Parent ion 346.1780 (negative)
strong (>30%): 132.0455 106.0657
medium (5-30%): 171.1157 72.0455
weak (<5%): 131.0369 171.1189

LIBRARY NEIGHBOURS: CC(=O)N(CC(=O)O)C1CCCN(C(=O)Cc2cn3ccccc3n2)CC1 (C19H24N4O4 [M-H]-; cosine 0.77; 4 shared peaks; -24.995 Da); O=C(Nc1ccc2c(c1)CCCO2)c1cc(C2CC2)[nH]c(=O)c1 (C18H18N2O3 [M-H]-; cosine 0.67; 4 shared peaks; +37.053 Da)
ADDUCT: [M-H]-
NEUTRAL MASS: 347.1845
CANDIDATE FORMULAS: C10H27ClFN7O3 (+1.4 ppm), C9H27FN7O4P (+1.9 ppm), C18H25N3O4 (+2.2 ppm), C13H26ClN7O2 (+4.7 ppm), C13H25F4N3O3 (+6.0 ppm); 35 CHNOPSFCl formulas within 10 ppm
FORMULA: C18H25N3O4
GROUPS: carboxylic acid, amide, pyridine
SMILES: CC(=O)N(CC(=O)O)C1CCCN(C(=O)Cc2ccc(C)nc2)CC1
INSTRUMENT: Bruker timsTOF Pro 2
COLLISION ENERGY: 60 eV
CCS: 181.2
